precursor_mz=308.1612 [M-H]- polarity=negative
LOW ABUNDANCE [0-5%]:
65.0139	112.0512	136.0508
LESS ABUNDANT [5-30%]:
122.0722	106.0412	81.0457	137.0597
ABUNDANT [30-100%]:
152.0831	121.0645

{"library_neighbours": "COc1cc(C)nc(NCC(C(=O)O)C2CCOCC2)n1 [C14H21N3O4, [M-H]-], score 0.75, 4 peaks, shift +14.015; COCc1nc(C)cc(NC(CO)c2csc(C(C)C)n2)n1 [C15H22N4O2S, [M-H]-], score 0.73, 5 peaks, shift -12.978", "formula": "C15H23N3O4", "fragments": "152.0831 C7H10N3O-, 137.0597 C8H9O2-, 122.0722 C6H8N3-, 121.0645 C8H9O-, 106.0412 C5H4N3-", "smiles": "COCc1nc(C)cc(NCC(C(=O)O)C2CCOCC2)n1", "instrument": "Bruker timsTOF Pro 2", "collision_energy": "60 eV", "ccs": "181.5"}
